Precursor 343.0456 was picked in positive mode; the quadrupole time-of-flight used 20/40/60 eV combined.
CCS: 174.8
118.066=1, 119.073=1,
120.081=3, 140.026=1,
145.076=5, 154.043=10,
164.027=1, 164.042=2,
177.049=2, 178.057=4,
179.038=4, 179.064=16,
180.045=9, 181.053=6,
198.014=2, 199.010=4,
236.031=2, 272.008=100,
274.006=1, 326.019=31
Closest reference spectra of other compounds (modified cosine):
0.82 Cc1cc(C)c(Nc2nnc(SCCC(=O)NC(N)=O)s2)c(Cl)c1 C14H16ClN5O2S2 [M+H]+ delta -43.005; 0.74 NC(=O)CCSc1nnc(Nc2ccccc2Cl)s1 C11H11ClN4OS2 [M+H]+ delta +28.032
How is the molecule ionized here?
[M+H]+
Write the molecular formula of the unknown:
C13H15ClN4OS2
Assign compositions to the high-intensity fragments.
326.019 C13H13ClN3OS2+; 272.008 C10H11ClN3S2+
Compute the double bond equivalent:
8
Identify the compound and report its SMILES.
Cc1cc(C)c(Nc2nnc(SCCC(N)=O)s2)c(Cl)c1
